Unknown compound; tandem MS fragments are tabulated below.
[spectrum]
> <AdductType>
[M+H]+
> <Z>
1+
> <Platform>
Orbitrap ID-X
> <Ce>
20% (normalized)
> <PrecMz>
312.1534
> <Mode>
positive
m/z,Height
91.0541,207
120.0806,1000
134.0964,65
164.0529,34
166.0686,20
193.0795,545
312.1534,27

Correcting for [M+H]+, the parent compound comes out at 312.1534 - 1.0073 = 311.1461 Da.
Taking C18H21N3S from the 12 candidates at 5 ppm (+1.6 ppm error, RDBE 10).
Product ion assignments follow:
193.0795 C10H13N2S+, loss of C8H9N
164.0529 C9H10NS+, loss of C9H12N2
134.0964 C9H12N+, loss of C9H10N2S
120.0806 C8H10N+, loss of C10H12N2S
91.0541 C7H7+, loss of C11H15N3S; benzyl/tropylium
Answer: 5-benzyl-1-(2-ethylphenyl)-1,3,5-triazinane-2-thione; C18H21N3S; CCc1ccccc1N1CN(Cc2ccccc2)CNC1=S
